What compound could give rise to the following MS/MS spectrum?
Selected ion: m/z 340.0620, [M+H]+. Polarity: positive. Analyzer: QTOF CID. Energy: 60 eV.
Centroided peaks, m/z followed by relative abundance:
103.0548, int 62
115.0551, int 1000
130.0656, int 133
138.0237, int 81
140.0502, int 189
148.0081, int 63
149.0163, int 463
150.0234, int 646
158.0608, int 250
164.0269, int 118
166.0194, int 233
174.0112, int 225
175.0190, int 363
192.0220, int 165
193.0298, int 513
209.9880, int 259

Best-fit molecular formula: C15H15Cl2N3O2
Structure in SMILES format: Cc1noc(C)c1NC(=O)N1CCc2c(ccc(Cl)c2Cl)C1
